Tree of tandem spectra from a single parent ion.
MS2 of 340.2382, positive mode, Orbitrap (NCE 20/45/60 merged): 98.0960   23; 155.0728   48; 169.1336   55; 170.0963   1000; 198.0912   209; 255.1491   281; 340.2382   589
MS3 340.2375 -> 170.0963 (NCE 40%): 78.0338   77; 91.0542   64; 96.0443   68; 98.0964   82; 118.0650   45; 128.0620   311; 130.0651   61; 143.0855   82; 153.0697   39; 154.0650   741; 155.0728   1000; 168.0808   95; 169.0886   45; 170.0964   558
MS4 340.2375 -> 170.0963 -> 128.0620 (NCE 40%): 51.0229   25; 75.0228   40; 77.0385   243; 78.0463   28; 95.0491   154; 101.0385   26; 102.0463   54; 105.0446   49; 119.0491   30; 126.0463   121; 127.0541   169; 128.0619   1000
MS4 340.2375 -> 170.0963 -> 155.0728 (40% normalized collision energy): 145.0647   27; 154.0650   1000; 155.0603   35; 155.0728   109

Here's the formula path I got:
C21H30N3O+ -(C9H18N2O)-> C12H12N+ -(C2H4N)-> C10H8+
C21H30N3O+ -(C9H18N2O)-> C12H12N+ -(CH3)-> C11H9N+
1. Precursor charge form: [M+H]+
2. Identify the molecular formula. C21H29N3O
3. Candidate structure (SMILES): Cc1ccc(-n2cccc2CC(=O)NCCCN2CCCCC2)cc1
4. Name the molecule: 2-[1-(4-METHYLPHENYL)-1H-PYRROL-2-YL]-N-[3-(PIPERIDIN-1-YL)PROPYL]ACETAMIDE
